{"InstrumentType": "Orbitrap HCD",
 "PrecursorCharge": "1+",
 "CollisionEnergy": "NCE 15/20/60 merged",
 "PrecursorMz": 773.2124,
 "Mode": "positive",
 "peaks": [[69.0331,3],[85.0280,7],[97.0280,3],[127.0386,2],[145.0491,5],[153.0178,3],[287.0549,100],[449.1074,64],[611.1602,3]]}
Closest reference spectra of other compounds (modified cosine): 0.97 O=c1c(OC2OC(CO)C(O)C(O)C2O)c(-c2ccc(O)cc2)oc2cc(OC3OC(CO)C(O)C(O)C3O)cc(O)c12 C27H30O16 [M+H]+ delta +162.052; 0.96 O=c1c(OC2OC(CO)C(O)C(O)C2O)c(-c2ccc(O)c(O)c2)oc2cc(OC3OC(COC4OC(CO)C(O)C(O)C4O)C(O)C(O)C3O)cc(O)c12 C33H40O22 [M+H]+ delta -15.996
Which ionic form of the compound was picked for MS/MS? [M+H]+
Monoisotopic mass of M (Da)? 772.2062
Formula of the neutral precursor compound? C33H40O21
Precursor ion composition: C33H41O21+
Top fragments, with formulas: 449.1074 C21H21O11+, 287.0549 C15H11O6+, 85.0280 C4H5O2+
Which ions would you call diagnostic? 153.0178 = flavonoid A-ring RDA ion (1,3A+)
What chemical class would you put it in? Phenylpropanoids and polyketides > Flavonoids
Structure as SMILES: O=c1c(OC2OC(CO)C(O)C(O)C2OC2OC(CO)C(O)C(O)C2O)c(-c2ccc(O)cc2)oc2cc(OC3OC(CO)C(O)C(O)C3O)cc(O)c12
Proposed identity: Kaempferol 3-sophoroside-7-glucoside
